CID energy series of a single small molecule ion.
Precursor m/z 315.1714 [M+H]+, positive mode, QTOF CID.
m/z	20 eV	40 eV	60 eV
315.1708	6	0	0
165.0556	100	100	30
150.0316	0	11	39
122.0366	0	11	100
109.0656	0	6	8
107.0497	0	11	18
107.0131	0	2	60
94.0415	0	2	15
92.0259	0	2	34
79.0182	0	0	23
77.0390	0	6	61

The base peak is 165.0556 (C9H9O3+) when the collision energy is low and 122.0366 (C7H6O2+) when it is high.
fragments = 165.0556 C9H9O3+, 122.0366 C7H6O2+, 107.0497 C7H7O+, 94.0415 C6H6O+, 92.0259 C6H4O+, 79.0182 C5H3O+, 77.0390 C6H5+
formula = C18H22N2O3
smiles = COc1ccc(OC)c(C(=O)N2CCC(n3cccc3)CC2)c1
